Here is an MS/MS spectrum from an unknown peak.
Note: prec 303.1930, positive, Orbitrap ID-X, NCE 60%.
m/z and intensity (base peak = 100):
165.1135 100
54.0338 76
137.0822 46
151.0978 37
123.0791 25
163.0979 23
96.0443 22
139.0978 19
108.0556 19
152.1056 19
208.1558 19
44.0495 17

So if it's [M+H]+, the molecule itself is 303.1930 - 1.0073 = 302.1857 Da.
Q: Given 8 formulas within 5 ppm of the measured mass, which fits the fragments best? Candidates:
C15H22N6O +0.7 ppm, 100%
C12H23FN6O2 -3.1 ppm, 94%
C13H27N4O2P -4.8 ppm, 90%
Formula C15H22N6O matches the most product ion signal (+0.7 ppm, 8 rings plus double bonds).
Working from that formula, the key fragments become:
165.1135 C8H13N4+, loss of C7H10N2O
163.0979 C8H11N4+, loss of C7H12N2O
151.0978 C7H11N4+, loss of C8H12N2O
137.0822 C6H9N4+, loss of C9H14N2O
123.0791 C6H9N3+, loss of C9H14N3O
96.0443 C5H6NO+, loss of C10H17N5
54.0338 C3H4N+, loss of C12H19N5O
With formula C15H22N6O, the structure that explains the spectrum is CCNc1nccc(N2CCN(Cc3cnoc3C)CC2)n1.
